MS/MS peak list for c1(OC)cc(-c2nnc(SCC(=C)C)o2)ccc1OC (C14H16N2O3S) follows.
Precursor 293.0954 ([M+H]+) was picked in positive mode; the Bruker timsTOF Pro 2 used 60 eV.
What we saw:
strong (>30%): 77.0396 [C6H5+] 94.0421 [C6H6O+] 107.0137 121.0292 [C7H5O2+] 122.0366 [C7H6O2+] 137.0605 [C8H9O2+] 165.0553
medium (5-30%): 79.0551 [C6H7+] 80.0499 92.0261 [C6H4O+] 109.0655 [C7H9O+] 120.0447 135.0446 [C8H7O2+] 135.0562 137.0063 148.0405
CCS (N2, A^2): 169.3
